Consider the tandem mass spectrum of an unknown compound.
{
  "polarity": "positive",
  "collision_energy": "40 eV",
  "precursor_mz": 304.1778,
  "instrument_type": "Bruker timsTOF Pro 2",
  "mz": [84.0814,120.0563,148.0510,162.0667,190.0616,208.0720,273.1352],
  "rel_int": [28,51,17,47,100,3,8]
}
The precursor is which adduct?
[M+H]+
Neutral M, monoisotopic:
303.1695
Main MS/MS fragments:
273.1352 C14H17N4O2+, 190.0616 C9H8N3O2+, 162.0667 C8H8N3O+, 148.0510 C7H6N3O+, 120.0563 C6H6N3+, 84.0814 C5H10N+
m/z 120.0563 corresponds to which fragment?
C6H6N3+
Write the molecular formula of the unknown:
C15H21N5O2
What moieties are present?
amide; secondary amine; piperidine; pyrazole
Structure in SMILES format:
CNC1CCCN(C(=O)c2nc(-c3cnn(C)c3)oc2C)C1
Compound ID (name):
N-methyl-1-[5-methyl-2-(1-methyl-1H-pyrazol-4-yl)-1,3-oxazole-4-carbonyl]piperidin-3-amine
